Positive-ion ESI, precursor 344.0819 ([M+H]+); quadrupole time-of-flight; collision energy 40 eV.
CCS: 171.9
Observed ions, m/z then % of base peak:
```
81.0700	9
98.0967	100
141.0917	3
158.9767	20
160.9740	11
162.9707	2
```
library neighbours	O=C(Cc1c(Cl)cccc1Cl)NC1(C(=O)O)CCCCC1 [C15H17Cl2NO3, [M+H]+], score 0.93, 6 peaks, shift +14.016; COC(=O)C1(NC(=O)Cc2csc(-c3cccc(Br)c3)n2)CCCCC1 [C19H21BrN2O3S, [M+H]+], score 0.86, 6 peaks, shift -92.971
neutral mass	343.0742
formula	C16H19Cl2NO3
fragments	158.9767 C7H5Cl2+, 141.0917 C8H13O2+, 98.0967 C6H12N+, 81.0700 C6H9+
smiles	COC(=O)C1(NC(=O)Cc2ccc(Cl)c(Cl)c2)CCCCC1
